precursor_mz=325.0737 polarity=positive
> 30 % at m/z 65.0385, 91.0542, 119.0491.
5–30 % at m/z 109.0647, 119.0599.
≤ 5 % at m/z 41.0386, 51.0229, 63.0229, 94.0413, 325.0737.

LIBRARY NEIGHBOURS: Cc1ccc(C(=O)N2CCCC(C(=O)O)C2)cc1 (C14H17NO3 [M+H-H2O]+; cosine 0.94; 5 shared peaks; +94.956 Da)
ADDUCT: [M+H]+
NEUTRAL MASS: 324.0666
CANDIDATE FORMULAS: C18H13ClN2O2 (-0.4 ppm), C15H17Cl2F3 (+1.5 ppm), C12H18Cl2F4O (-2.0 ppm); 43 CHNOPSFCl formulas within 5 ppm
FORMULA: C18H13ClN2O2
PRECURSOR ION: C18H14ClN2O2+
SMILES: Cc1ccc(C(=O)Oc2cc(Cl)nnc2-c2ccccc2)cc1
INSTRUMENT: Orbitrap ID-X, MSn scans merged into one pseudo-MS2
COLLISION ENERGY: NCE 15/20/40/60 merged
